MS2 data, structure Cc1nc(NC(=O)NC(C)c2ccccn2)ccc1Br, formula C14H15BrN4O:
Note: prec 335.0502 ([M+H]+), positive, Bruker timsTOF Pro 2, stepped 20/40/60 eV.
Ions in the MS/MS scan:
mzs = [106.0656,212.9668,123.0922,169.9601,142.9493,91.0414,90.0344,78.0338,149.0721,186.9866];
intensities = [100.0,78.7,60.6,47.7,20.7,14.2,10.9,9.4,7.6,7.3];
CCS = 167.7
